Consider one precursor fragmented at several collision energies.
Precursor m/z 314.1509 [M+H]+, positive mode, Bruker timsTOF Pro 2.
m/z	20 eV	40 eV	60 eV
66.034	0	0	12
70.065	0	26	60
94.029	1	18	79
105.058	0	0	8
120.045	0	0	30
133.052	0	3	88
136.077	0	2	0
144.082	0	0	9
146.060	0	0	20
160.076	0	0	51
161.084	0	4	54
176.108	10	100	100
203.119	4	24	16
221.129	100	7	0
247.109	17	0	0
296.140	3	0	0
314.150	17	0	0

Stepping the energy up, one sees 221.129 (C12H17N2O2+) lose its lead to 176.108 (C11H14NO+).
1. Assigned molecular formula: C17H19N3O3
2. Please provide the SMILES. C(=O)(NC1CCCN(c2ccccc2OC)C1=O)c1ccc[nH]1
